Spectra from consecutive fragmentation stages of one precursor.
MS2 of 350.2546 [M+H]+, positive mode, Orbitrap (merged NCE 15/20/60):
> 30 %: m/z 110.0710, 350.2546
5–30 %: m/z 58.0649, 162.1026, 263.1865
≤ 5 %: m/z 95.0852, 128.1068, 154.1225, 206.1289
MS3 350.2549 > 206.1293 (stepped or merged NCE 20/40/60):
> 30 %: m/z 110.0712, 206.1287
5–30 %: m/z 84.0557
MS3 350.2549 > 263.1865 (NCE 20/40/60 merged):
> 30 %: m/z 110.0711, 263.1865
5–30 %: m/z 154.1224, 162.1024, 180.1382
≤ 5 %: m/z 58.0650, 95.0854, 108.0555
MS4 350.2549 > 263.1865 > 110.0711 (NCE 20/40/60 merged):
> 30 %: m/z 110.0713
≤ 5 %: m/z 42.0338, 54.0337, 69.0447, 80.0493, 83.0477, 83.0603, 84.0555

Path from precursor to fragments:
C18H32N5O2+ -(C7H16N2O)-> C11H16N3O+
C18H32N5O2+ -(C4H9NO)-> C14H23N4O+ -(C9H15NO)-> C5H8N3+
1. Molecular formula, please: C18H31N5O2
2. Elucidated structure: CC1Nc2ccnn2C(C)C1CCC(=O)NCC(C)N1CCOCC1
